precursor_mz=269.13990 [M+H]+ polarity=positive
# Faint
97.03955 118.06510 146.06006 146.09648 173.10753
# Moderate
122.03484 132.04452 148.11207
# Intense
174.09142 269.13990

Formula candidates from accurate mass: C15H16N4O (+0.8 ppm), C12H25FOS2 (-1.7 ppm), C15H24S2 (+2.5 ppm); 7 CHNOPSFCl formulas within 5 ppm. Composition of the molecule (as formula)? C15H16N4O. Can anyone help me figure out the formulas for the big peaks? 174.09142 C11H12NO+; 148.11207 C10H14N+; 146.06006 C9H8NO+; 132.04452 C8H6NO+; 122.03484 C5H4N3O+. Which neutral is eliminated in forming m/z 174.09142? C4H5N3. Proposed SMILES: O=C(Nc1cccnn1)N1CCCCc2ccccc21. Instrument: Orbitrap ID-X. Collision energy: NCE 20%.
